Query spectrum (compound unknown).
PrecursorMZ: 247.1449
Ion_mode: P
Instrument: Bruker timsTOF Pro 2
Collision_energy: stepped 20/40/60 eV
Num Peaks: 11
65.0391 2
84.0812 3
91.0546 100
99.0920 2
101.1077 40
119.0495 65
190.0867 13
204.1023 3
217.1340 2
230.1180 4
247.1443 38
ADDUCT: [M+H]+
FORMULA: C14H18N2O2
SMILES: CC1CNCCN1C(=O)C1COc2ccccc21
